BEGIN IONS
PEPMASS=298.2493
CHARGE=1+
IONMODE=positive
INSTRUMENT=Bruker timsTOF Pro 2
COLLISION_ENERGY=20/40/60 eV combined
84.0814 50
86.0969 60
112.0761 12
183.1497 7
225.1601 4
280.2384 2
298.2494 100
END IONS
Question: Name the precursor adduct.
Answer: [M+H]+
Question: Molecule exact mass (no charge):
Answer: 297.2416
Question: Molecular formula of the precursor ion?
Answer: C16H32N3O2+
Question: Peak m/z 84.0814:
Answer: C5H10N+
Question: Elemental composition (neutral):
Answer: C16H31N3O2
Question: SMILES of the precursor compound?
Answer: C(O)(CN1CCN(C(=O)CN(C)C2CC2)CC1)C(C)(C)C
